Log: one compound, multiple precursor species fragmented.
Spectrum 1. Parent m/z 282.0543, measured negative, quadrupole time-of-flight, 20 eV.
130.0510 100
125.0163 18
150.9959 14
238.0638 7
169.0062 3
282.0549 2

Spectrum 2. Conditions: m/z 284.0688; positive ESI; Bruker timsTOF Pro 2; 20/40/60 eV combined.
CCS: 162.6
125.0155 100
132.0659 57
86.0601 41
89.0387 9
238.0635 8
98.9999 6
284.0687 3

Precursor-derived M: 283.0616 from 282.0543 as [M-H]-; 283.0615 from 284.0688 as [M+H]+.
Formula: C13H14ClNO4
Fragments: from the [M+H]+ precursor, 238.0635 C12H13ClNO2+; 132.0659 C5H10NO3+; 125.0155 C7H6Cl+; 89.0387 C7H5+; 86.0601 C4H8NO+
Smiles: O=C(O)C1COCCN1C(=O)Cc1cccc(Cl)c1
Name: 4-[2-(3-chlorophenyl)acetyl]morpholine-3-carboxylic acid
